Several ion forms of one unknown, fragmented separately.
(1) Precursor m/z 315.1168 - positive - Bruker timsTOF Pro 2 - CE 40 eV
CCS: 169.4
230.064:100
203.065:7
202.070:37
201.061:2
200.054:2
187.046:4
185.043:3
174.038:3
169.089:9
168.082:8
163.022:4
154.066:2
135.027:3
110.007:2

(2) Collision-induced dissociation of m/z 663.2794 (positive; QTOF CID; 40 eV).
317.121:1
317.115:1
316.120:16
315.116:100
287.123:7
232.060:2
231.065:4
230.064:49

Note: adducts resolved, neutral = 331.1361 from 315.1168 as [M+H-NH3]+; 331.1361 from 663.2794 as [2M+H]+.
FORMULA: C17H21N3O2S
FRAGMENTS: from the [2M+H]+ precursor, 315.116 C17H19N2O2S+; 287.123 C16H19N2OS+; 230.064 C13H12NOS+
SMILES: CC(C(N)=O)N(C)C(=O)c1c(-n2cccc2)sc2c1CCCC2
